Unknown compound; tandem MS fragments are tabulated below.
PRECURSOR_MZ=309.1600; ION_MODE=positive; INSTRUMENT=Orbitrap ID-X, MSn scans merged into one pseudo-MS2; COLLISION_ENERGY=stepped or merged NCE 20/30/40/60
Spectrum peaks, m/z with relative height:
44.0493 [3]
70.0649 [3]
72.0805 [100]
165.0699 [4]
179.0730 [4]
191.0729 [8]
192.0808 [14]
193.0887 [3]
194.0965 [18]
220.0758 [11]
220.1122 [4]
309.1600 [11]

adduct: [M+H]+
neutral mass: 308.1525
formula: C19H20N2O2
rdbe: 11
groups: ester, tertiary amine, benzene ring, pyridine
smiles: CN(C)CCOC(=O)C1c2ccccc2C=Cc2ncccc21
